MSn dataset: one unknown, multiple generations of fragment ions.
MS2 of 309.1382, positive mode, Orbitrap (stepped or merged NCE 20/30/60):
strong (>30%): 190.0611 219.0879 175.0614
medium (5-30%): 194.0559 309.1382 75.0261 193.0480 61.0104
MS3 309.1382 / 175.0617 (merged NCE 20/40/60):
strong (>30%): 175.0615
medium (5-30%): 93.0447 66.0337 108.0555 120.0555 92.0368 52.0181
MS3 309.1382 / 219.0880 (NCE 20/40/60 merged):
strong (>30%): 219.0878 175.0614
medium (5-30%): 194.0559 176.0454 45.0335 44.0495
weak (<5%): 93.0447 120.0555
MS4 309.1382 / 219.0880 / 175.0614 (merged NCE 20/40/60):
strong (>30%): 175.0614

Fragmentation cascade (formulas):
C14H21N4O2S+, minus C6H14OS gives C8H7N4O+
C14H21N4O2S+, minus C4H10S gives C10H11N4O2+, minus C2H4O gives C8H7N4O+
adduct: [M+H]+
formula: C14H20N4O2S
smiles: COc1c(C(=O)NCCSC(C)C)cnc2c1cnn2C
